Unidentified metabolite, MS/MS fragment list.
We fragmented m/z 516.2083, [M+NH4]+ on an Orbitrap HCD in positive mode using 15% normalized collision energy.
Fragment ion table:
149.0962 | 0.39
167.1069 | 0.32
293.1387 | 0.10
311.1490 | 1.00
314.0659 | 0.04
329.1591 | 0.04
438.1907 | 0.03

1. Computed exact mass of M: 498.1737
2. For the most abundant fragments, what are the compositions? 438.1907 C22H30O9+, 329.1591 C16H25O7+, 311.1490 C16H23O6+, 293.1387 C16H21O5+, 167.1069 C10H15O2+, 149.0962 C10H13O+
3. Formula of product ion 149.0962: C10H13O+
4. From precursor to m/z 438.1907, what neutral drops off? CH4NO3
5. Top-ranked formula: C23H30O12
6. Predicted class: Lipids and lipid-like molecules / Saccharolipids
7. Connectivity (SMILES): CC(C)(O)C1CC=C(C(=O)OCC2OC(Oc3c(O)cc(C(=O)O)cc3O)C(O)C(O)C2O)CC1
